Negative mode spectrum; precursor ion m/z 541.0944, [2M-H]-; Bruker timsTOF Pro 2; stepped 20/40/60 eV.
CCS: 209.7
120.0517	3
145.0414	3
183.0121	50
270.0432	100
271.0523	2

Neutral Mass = 271.0514
Formula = C11H13NO5S
Smiles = CN(CC(=O)O)S(=O)(=O)c1ccc2c(c1)CCO2
